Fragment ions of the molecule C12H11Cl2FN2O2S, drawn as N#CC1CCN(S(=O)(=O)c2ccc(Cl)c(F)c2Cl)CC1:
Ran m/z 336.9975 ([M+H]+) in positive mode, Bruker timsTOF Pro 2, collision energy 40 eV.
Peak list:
83.0735 68
109.0766 100
162.9518 88
178.9466 45
190.9581 42
